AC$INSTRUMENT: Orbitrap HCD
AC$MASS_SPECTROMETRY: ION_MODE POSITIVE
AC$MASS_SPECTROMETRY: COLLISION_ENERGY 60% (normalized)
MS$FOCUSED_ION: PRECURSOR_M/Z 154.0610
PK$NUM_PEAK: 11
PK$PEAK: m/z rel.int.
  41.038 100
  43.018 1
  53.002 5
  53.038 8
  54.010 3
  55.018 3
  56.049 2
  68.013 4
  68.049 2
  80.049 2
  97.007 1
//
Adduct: [M+H]+
Neutral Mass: 153.0538
Formula: C6H7N3O2
Fragments: 41.038 C3H5+
Groups: carboxylic acid
Smiles: C=CCn1cc(C(=O)O)nn1
